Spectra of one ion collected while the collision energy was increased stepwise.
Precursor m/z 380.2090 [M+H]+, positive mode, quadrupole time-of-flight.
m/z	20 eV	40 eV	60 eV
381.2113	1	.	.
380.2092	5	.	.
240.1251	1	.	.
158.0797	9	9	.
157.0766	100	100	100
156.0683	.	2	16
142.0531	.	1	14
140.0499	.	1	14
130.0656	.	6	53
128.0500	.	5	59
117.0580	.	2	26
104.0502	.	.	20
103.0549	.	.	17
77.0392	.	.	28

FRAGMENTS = 157.0766 C10H9N2+; 156.0683 C10H8N2+; 142.0531 C9H6N2+; 140.0499 C10H6N+; 128.0500 C9H6N+; 104.0502 C7H6N+; 103.0549 C8H7+; 77.0392 C6H5+
FORMULA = C21H25N5O2
SMILES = CC(C(=O)Nc1ccnn1Cc1cnn(-c2ccccc2)c1)C1CCOCC1
